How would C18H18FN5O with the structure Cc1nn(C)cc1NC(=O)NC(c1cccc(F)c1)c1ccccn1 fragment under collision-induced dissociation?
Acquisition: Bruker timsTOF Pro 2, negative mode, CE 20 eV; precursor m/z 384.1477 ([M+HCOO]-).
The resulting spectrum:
30-100%: 201.083 [C12H10FN2-] 227.063 [C13H8FN2O-] 338.143 [C18H17FN5O-]
CCS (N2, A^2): 197.6
